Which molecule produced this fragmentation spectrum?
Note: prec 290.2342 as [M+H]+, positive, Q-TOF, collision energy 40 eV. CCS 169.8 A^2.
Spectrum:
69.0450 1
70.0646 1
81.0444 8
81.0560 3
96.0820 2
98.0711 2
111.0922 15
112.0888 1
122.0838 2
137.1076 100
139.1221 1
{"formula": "C16H27N5", "groups": "secondary amine, pyrazole", "smiles": "Cc1nn(C)c(C)c1C(C)NCc1cnn(C(C)(C)C)c1", "name": "[(1-tert-butyl-1H-pyrazol-4-yl)methyl][1-(1,3,5-trimethyl-1H-pyrazol-4-yl)ethyl]amine"}
